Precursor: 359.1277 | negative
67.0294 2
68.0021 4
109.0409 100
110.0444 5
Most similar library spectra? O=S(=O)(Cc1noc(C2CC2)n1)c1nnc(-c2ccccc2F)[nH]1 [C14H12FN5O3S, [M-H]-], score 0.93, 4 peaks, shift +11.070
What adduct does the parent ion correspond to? [M-H]-
Which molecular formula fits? C18H21ClN4O2
Which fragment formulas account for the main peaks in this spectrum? 109.0409 C5H5N2O-, 68.0021 C2N2O-
Unsaturation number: 10
Deduced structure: O=C(CNC1(c2noc(C3CC3)n2)CCCC1)Nc1ccc(Cl)cc1
Best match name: N-(4-chlorophenyl)-2-{[1-(5-cyclopropyl-1,2,4-oxadiazol-3-yl)cyclopentyl]amino}acetamide
MS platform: Bruker timsTOF Pro 2
CE: 60 eV
CCS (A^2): 185.6
